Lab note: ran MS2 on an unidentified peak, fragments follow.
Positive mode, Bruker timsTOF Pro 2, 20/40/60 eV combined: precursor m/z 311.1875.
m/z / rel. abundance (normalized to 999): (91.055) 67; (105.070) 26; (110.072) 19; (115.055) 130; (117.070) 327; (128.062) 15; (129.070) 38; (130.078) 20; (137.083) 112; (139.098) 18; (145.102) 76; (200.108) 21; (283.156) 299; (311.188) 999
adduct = [M+H]+
formula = C18H22N4O
groups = amide; benzene ring
smiles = Cc1cccc(C2(C(=O)N3CCn4c(C)nnc4C3)CCC2)c1
